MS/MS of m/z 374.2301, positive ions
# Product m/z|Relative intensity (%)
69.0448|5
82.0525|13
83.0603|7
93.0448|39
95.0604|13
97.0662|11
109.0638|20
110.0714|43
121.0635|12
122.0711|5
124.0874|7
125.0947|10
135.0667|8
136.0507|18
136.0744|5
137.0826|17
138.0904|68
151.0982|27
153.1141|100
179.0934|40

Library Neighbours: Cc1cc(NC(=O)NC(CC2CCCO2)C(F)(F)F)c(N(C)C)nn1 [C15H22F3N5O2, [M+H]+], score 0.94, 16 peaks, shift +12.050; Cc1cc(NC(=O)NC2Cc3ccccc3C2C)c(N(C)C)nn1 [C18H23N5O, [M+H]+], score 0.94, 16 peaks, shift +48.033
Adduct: [M+H]+
Candidate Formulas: C20H30F3NO2 (-0.1 ppm), C18H27N7O2 (+0.5 ppm), C14H32FN3O7 (+1.1 ppm), C11H32N7O5P (+6.9 ppm), C10H28FN9O5 (+8.3 ppm); 38 CHNOPSFCl formulas within 10 ppm
Formula: C18H27N7O2
Smiles: Cc1cc(NC(=O)NC2CCOC2c2cnn(C(C)C)c2)c(N(C)C)nn1
Instrument: Bruker timsTOF Pro 2
Collision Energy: 60 eV
Ccs: 192.4
